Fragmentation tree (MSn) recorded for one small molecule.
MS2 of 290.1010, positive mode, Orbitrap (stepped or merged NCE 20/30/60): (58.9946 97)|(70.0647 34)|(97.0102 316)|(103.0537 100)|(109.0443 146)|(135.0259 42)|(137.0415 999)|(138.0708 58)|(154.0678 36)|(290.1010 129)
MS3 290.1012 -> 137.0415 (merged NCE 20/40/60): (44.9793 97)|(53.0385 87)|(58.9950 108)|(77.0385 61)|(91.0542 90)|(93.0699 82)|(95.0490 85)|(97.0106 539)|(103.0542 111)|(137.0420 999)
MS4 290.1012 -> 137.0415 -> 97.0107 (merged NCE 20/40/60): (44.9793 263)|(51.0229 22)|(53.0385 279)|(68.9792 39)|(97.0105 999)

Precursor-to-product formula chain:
C16H17FNOS+ -(C8H8FNO)-> C8H9S+ -(C3H4)-> C5H5S+
{"adduct": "[M+H-H2O]+", "formula": "C16H18FNO2S", "smiles": "CC(O)(CNC(=O)Cc1ccc(F)cc1)Cc1ccsc1", "name": "2-(4-fluorophenyl)-N-{2-hydroxy-2-[(thiophen-3-yl)methyl]propyl}acetamide"}
